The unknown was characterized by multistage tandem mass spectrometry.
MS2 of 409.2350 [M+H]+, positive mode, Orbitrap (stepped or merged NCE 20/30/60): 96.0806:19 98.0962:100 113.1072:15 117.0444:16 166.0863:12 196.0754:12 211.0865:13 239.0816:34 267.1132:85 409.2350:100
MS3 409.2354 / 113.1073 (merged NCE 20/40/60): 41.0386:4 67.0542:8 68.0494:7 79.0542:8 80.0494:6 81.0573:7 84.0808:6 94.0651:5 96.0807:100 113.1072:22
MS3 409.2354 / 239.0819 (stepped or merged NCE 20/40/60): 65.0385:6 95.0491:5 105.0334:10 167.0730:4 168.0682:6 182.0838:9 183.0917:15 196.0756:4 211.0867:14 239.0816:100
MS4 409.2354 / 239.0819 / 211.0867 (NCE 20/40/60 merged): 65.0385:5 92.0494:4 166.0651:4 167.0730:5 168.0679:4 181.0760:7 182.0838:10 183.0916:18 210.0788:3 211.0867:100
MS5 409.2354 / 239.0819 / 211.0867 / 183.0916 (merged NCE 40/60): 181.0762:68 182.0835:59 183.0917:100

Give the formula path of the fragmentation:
C22H29N6O2+, minus C16H16N4O2 gives C6H13N2+
Question: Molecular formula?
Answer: C22H28N6O2
Question: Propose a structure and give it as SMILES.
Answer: c1cc(Oc2nnnn2-c2ccccc2)c(OCC)cc1CNCC1CCNCC1
